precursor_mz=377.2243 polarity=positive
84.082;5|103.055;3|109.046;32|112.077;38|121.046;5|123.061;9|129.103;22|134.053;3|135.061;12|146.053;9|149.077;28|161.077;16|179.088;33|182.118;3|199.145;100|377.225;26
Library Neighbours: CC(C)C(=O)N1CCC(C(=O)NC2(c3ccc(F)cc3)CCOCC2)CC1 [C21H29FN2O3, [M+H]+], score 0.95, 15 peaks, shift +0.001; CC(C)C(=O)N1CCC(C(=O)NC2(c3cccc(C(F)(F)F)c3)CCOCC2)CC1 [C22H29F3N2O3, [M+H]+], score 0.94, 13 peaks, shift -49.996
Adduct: [M+H]+
Formula: C21H29FN2O3
Fragments: 199.145 C10H19N2O2+; 179.088 C11H12FO+; 149.077 C10H10F+; 112.077 C6H10NO+; 109.046 C7H6F+
Diagnostic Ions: 109.046 = fluorobenzyl; 84.082 = tetrahydropyridinium (piperidine type)
Groups: amide, benzene ring, piperidine, aryl fluoride
Smiles: c1ccc(F)cc1C1(NC(=O)C2CCN(C(=O)C(C)C)CC2)CCOCC1
Instrument: Bruker timsTOF Pro 2
Collision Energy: stepped 20/40/60 eV
Ccs: 185.9
